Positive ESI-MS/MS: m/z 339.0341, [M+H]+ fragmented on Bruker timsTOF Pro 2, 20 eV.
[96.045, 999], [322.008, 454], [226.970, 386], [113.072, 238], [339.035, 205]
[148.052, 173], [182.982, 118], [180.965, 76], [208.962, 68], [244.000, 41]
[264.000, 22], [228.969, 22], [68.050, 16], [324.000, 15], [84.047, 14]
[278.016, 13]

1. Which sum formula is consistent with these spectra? C14H15BrN2O3
2. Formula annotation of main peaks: 322.008 C14H13BrNO3+; 226.970 C9H8BrO2+; 148.052 C9H8O2+; 113.072 C5H9N2O+; 96.045 C5H6NO+
3. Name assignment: 2-(3-bromophenyl)-2-{[(3-methyl-1,2-oxazol-4-yl)methyl]amino}propanoic acid
4. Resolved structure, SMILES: Cc1nocc1CNC(C)(C(=O)O)c1cccc(Br)c1
